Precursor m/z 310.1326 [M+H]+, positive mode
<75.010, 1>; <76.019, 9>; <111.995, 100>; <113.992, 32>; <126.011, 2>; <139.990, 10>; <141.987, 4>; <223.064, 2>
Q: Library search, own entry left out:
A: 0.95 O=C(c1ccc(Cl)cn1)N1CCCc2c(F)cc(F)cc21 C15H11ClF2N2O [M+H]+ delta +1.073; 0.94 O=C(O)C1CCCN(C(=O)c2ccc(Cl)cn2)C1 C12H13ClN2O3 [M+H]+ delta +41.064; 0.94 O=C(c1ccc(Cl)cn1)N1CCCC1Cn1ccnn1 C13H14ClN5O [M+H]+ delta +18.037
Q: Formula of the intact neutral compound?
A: C15H20ClN3O2
Q: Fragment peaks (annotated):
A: 139.990 C6H3ClNO+, 111.995 C5H3ClN+, 76.019 C5H2N+
Q: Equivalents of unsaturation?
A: 7
Q: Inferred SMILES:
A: O=C(c1ccc(Cl)cn1)N1CCCC1CN1CCOCC1
Q: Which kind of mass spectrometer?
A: Bruker timsTOF Pro 2
Q: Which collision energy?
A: 60 eV
Q: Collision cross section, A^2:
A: 171.5
